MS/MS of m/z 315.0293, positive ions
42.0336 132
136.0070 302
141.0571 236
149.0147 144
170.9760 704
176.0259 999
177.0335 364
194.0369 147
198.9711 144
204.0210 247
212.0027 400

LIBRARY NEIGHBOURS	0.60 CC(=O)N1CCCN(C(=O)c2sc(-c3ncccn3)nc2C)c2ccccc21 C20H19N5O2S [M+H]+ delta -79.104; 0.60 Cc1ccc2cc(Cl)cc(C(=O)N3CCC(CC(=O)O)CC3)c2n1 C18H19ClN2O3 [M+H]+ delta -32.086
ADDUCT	[M+H]+
FORMULA	C13H12Cl2N2O3
FRAGMENTS	212.0027 C10H8Cl2N+; 204.0210 C11H7ClNO+; 176.0259 C10H7ClN+
SMILES	COC(=O)C1=C(C)NC(=O)NC1c1c(Cl)cccc1Cl
INSTRUMENT	Orbitrap ID-X
COLLISION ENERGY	NCE 60%
